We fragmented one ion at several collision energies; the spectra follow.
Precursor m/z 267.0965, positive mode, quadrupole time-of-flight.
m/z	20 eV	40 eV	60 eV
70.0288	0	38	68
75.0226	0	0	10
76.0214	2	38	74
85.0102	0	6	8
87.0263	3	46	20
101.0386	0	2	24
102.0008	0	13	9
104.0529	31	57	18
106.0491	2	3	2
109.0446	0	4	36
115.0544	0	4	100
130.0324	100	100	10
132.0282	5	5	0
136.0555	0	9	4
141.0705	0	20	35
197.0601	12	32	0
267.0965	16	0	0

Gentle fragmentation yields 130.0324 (C5H8NOS+) as the main ion, while stronger fragmentation makes 115.0544 (C9H7+) the main ion.
Which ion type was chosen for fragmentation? [M+H-CH3OH]+. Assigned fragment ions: 141.0705 C8H10FO+, 130.0324 C5H8NOS+, 115.0544 C9H7+, 109.0446 C7H6F+, 104.0529 C4H10NS+, 102.0008 C3H4NOS+, 101.0386 C8H5+, 87.0263 C4H7S+. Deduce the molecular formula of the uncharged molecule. C14H19FN2O2S. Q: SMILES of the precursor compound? COC(CNC(=O)N1CCSCC1)c1ccc(F)cc1.
